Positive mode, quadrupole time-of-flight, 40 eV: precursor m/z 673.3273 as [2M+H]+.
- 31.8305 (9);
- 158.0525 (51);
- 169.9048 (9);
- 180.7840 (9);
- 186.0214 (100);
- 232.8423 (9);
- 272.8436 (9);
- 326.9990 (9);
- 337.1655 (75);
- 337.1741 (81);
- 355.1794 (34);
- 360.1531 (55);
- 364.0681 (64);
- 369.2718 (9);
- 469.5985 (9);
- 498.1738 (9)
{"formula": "C18H25ClN2O2"}
